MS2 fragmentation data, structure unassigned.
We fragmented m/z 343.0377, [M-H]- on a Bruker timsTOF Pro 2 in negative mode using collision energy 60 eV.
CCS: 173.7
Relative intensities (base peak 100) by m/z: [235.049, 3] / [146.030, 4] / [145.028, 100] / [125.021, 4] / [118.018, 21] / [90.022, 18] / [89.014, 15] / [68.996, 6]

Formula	C14H11F3N2O3S
Smiles	CS(=O)(=O)c1ccc(NC(=O)c2ccccc2C(F)(F)F)cn1
